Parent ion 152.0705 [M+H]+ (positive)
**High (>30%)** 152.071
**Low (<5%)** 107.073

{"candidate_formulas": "C8H9NO2 (-0.7 ppm), C3H10ClN5 (+5.0 ppm)", "formula": "C8H9NO2", "groups": "carboxylic acid, pyridine", "smiles": "Cc1ncccc1CC(=O)O", "instrument": "Orbitrap ID-X", "collision_energy": "NCE 20%"}
